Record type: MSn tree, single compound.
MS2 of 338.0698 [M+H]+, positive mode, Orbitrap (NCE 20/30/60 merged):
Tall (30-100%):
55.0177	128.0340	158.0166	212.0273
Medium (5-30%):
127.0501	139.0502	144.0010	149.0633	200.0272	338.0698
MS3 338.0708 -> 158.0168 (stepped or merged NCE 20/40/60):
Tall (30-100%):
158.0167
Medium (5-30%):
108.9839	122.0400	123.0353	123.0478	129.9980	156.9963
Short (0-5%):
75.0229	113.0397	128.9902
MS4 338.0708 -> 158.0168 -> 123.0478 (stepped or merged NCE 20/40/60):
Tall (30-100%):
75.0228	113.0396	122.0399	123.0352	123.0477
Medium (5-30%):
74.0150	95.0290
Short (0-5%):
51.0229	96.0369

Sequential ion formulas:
C15H14ClFN3O3+ -(C8H8N2O3)-> C7H6ClFN+ -(Cl)-> C7H6FN+
Question: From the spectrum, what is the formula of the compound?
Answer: C15H13ClFN3O3
Question: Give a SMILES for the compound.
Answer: Cc1cc(C(=O)N2CC(C(=O)Nc3ccc(F)c(Cl)c3)C2)no1
